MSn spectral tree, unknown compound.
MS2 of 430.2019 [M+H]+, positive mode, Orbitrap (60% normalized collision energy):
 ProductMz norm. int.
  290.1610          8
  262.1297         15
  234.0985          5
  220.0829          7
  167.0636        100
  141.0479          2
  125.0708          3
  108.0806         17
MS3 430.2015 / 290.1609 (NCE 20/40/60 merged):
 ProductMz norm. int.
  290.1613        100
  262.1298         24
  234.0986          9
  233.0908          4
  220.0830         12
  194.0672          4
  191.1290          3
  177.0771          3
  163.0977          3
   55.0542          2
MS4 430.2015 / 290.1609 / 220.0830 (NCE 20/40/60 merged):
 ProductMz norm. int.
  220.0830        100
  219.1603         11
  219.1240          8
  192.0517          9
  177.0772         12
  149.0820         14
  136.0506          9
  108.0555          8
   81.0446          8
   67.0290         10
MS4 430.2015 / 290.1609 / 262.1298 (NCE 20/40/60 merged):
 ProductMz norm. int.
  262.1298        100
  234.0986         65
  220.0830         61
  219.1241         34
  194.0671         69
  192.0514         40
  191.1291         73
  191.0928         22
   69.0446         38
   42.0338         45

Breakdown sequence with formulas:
C20H28N7O2S+, minus C6H8N2S gives C14H20N5O2+, minus C5H10 gives C9H10N5O2+
C20H28N7O2S+, minus C6H8N2S gives C14H20N5O2+, minus C2H4 gives C12H16N5O2+
{"formula": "C20H27N7O2S", "smiles": "Cc1cc(C)nc(SCCn2c(N3CCC(C)CC3)nc3c2c(=O)[nH]c(=O)n3C)n1"}
